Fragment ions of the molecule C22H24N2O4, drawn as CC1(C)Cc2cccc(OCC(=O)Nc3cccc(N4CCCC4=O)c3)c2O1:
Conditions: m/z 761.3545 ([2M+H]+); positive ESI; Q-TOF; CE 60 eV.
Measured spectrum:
(177.1023,100)  (189.1057,80) [C11H13N2O+]  (217.0979,15)  (363.1707,11)
CCS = 271.0
